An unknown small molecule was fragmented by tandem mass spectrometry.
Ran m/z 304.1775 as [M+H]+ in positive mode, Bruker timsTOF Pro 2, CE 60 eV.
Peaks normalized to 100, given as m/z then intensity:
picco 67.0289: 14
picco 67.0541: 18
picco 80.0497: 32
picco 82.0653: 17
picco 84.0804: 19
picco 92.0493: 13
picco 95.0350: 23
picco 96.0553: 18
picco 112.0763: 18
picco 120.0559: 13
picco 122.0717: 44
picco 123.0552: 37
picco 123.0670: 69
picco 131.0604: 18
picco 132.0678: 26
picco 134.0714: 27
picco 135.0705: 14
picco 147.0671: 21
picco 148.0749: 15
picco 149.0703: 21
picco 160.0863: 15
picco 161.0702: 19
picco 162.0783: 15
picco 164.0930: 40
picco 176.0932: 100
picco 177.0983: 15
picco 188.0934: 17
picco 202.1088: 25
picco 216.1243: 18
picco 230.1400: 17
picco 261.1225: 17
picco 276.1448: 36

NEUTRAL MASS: 303.1695
PRECURSOR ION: C15H22N5O2+
FRAGMENTS: 276.1448 C13H18N5O2+, 202.1088 C10H12N5+, 176.0932 C8H10N5+, 164.0930 C7H10N5+, 147.0671 C7H7N4+, 112.0763 C6H10NO+, 84.0804 C5H10N+, 80.0497 C5H6N+
NEUTRAL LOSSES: C2H4 (ethylene) to 276.1448
DIAGNOSTIC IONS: 84.0804 = tetrahydropyridinium (piperidine type)
FORMULA: C15H21N5O2
RDBE: 8
GROUPS: ester, aniline nitrogen, piperidine, pyrimidine
SMILES: CCOC(=O)C1CCN(c2cc(CC)nc3ncnn23)CC1
